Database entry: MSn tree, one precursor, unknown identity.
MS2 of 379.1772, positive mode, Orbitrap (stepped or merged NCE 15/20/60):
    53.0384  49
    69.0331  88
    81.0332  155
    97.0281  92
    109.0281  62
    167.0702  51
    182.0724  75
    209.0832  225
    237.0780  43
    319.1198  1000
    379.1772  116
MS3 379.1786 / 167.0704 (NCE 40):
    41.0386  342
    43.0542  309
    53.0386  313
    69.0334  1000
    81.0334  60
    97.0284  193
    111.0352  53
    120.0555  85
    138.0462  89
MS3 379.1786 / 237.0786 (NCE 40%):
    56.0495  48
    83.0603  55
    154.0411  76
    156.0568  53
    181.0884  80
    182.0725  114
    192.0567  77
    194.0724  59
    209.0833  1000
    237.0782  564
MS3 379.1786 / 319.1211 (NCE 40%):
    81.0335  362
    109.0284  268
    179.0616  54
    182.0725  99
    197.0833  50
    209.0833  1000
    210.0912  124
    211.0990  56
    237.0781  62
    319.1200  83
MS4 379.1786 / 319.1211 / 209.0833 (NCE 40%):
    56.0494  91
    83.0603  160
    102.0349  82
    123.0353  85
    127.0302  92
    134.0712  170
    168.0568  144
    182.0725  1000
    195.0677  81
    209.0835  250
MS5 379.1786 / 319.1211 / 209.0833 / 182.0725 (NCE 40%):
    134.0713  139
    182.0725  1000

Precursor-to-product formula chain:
C18H24FN4O4+, minus C9H13FN4O gives C9H11O3+
C18H24FN4O4+, minus C8H14O2 gives C10H10FN4O2+
C18H24FN4O4+, minus C3H8O gives C15H16FN4O3+, minus C6H6O2 gives C9H10FN4O+, minus CHN gives C8H9FN3O+
Question: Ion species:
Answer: [M+H]+
Question: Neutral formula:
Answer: C18H23FN4O4
Question: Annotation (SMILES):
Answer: Cc1nc(N2CCN(C(=O)c3ccc(COC(C)C)o3)CC2)[nH]c(=O)c1F
